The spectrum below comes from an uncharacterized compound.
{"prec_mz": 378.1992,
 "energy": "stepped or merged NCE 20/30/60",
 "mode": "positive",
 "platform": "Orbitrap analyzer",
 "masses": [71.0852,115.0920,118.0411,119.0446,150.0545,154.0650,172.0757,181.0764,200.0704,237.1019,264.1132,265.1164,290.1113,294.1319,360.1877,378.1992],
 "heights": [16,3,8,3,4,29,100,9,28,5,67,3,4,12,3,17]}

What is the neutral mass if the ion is [M+H-2H2O]+? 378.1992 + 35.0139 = 413.2131 Da.
Elemental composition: C21H28BN3O5, +2.1 ppm, RDBE 10.
Major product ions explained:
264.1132 C16H14N3O+, loss of C5H11BO2
237.1019 C15H13N2O+, loss of C6H12BNO2
181.0764 C12H9N2+, loss of C9H16BNO3
154.0650 C11H8N+, loss of C10H17BN2O3
71.0852 C5H11+, loss of C16H14BN3O3
Likely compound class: Carboxylic acids and derivatives / Amino acids, peptides, and analogues
The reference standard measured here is Delanzomib, C21H28BN3O5, CC(C)CC(NC(=O)C(NC(=O)c1cccc(-c2ccccc2)n1)C(C)O)B(O)O.
Stereochemical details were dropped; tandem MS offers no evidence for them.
